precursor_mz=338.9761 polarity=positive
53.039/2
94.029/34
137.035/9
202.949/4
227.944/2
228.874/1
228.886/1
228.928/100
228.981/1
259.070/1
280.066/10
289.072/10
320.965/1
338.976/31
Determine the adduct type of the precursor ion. [M+H]+. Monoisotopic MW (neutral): 337.9684. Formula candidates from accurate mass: C11H3ClN4O7 (-0.6 ppm), C11H2F4O8 (+0.7 ppm), C14H8Cl2N2O2S (+1.4 ppm), C12H7ClN4O2S2 (-3.2 ppm), C13H2F3N2O4P (-4.7 ppm); 51 CHNOPSFCl formulas within 5 ppm. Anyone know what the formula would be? C14H8Cl2N2O2S. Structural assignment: O=C(NN=Cc1ccoc1)c1sc2cccc(Cl)c2c1Cl. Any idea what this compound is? 3,4-dichloro-N'-(3-furylmethylene)-1-benzothiophene-2-carbohydrazide. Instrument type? Orbitrap ID-X. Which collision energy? NCE 20.
